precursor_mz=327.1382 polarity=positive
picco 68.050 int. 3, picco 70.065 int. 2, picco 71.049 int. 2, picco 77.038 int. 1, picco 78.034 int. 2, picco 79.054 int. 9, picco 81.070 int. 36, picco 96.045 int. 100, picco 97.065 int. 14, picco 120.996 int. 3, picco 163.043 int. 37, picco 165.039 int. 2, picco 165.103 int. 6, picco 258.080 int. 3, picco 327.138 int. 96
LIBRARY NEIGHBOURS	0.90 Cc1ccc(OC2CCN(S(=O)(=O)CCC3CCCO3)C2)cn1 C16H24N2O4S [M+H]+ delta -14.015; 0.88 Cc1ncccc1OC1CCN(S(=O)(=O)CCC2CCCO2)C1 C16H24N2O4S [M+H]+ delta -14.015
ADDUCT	[M+H]+
CANDIDATE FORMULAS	C15H22N2O4S (+2.7 ppm), C11H21F2N4O3P (-3.1 ppm), C19H14N6 (+9.0 ppm); 54 CHNOPSFCl formulas within 10 ppm
FORMULA	C15H22N2O4S
FRAGMENTS	165.103 C9H13N2O+, 163.043 C6H11O3S+, 97.065 C6H9O+, 96.045 C5H6NO+, 81.070 C6H9+, 79.054 C6H7+
SMILES	n1cccc(OC2CCN(S(=O)(=O)CCC3CCCO3)C2)c1
INSTRUMENT	Bruker timsTOF Pro 2
COLLISION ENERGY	20/40/60 eV combined
CCS	174.9
